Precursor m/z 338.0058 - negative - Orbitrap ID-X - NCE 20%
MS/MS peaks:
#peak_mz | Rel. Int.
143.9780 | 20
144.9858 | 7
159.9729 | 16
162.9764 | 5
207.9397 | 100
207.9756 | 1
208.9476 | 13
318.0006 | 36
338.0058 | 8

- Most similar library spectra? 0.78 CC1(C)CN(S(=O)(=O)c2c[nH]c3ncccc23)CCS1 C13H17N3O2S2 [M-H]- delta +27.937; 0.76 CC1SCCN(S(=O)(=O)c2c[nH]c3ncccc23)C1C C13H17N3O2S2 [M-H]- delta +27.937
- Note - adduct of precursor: [M-H]-
- Neutral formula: C12H12ClF2NO4S
- Precursor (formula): C12H11ClF2NO4S-
- NEUTRAL_LOSSES: FH (hydrogen fluoride) to 318.0006
- Connectivity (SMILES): O=C(NS(=O)(=O)c1c(Cl)ccc(F)c1F)C1CCCCO1
